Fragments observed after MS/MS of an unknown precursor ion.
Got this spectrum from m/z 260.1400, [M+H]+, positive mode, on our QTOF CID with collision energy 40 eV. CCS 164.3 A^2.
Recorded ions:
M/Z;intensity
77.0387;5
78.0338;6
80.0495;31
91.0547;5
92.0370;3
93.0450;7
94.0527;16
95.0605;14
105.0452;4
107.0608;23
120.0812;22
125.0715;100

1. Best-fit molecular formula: C14H17N3O2
2. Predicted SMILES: c1(C)cccc(NC(=O)Cn2cc(CCO)cn2)c1
